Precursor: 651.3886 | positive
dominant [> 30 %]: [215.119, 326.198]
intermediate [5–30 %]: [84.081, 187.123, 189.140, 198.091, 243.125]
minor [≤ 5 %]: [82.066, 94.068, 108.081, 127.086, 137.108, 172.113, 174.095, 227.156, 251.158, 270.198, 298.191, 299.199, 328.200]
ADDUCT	[2M+H]+
FORMULA	C18H23N5O
FRAGMENTS	326.198 C18H24N5O+, 243.125 C13H15N4O+, 84.081 C5H10N+, 82.066 C5H8N+
RDBE	10
SMILES	Cc1cccc2c1CCN2C(=O)c1nnn(C2CCNCC2)c1C
NAME	4-methyl-1-[5-methyl-1-(piperidin-4-yl)-1H-1,2,3-triazole-4-carbonyl]-2,3-dihydro-1H-indole
INSTRUMENT	Bruker timsTOF Pro 2
COLLISION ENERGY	40 eV
CCS	266.7
